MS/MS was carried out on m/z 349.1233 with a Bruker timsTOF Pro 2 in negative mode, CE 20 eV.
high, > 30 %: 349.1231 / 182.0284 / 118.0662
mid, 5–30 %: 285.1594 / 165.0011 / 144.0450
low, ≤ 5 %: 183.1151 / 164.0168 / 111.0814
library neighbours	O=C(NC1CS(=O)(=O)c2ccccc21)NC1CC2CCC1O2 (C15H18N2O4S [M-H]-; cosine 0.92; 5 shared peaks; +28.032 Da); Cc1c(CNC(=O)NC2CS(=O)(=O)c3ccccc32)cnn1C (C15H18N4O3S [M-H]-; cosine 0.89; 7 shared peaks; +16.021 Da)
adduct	[M-H]-
candidate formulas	C17H22N2O4S (+1.6 ppm), C14H26ClF3O2S (+3.3 ppm), C18H23FN2S2 (+5.4 ppm), C21H14N6 (+7.4 ppm); 82 CHNOPSFCl formulas within 10 ppm
formula	C17H22N2O4S
fragments	285.1594 C17H21N2O2-, 182.0284 C8H8NO2S-, 118.0662 C8H8N-
smiles	C=C(C)C1OCCC1CNC(=O)NC1CS(=O)(=O)c2ccccc21
